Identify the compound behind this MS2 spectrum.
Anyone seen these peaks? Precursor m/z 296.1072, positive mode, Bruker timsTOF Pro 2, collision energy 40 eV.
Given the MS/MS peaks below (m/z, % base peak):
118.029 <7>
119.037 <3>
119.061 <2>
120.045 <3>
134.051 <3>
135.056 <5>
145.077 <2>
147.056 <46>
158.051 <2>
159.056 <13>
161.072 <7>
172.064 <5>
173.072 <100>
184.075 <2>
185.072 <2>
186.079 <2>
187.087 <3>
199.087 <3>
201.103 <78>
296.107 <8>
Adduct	[M+H]+
Formula	C13H17N3O3S
Smiles	CS(=O)(=O)NC1CCCN(c2nccc3occc23)C1
